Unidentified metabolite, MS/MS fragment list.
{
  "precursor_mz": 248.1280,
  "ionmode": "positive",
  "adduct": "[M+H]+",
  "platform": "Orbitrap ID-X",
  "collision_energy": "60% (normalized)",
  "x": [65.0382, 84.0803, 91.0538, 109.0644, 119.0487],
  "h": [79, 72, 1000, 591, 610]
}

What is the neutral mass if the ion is [M+H]+? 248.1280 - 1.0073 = 247.1207 Da.
6 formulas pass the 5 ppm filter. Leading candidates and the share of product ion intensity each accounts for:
C12H19F2NS +0.4 ppm, 49%
C14H17NO3 -0.5 ppm, 100%
C9H18ClN5O +3.0 ppm, 32%
C7H17N7OS -3.3 ppm, 74%
C8H18N5O2P +3.7 ppm, 74%
m/z 119.0487: C8H7O+ (C14H17NO3); unassigned (C7H17N7OS).
Consensus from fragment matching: C14H17NO3 (-0.5 ppm error, RDBE 7).
MS2 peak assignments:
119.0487 C8H7O+, loss of C6H11NO2
91.0538 C7H7+, loss of C7H11NO3
84.0803 C5H10N+, loss of C9H8O3; tetrahydropyridinium (piperidine type)
65.0382 C5H5+, loss of C9H13NO3
Answer: 1-(3-METHYLBENZOYL)PIPERIDINE-2-CARBOXYLIC ACID; C14H17NO3; N1(C(=O)c2cccc(C)c2)CCCCC1C(=O)O
